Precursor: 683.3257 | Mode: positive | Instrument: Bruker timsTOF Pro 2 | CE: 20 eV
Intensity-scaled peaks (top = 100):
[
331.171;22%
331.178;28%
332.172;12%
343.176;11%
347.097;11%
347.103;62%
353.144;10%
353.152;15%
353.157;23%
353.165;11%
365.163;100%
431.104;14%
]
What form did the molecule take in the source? [2M+Na]+. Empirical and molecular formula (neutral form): C17H22N4O3.
